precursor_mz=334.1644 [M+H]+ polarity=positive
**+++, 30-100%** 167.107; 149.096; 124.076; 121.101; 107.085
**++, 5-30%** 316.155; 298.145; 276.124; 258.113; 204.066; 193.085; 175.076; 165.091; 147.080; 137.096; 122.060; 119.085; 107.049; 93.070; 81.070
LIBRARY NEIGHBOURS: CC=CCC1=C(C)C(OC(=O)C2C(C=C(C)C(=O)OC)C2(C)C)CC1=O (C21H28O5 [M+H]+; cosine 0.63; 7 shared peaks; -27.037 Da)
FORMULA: C18H23NO5
FRAGMENTS: 167.107 C10H15O2+, 149.096 C10H13O+, 107.085 C8H11+
CLASS: Benzene and substituted derivatives / Anilides
GROUPS: lactone, amide, methoxy, benzene ring
SMILES: COc1ccc(NC(=O)C2CC(=O)OC23CCOC(C)(C)C3)cc1
INSTRUMENT: Orbitrap ID-X
COLLISION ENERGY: NCE 30
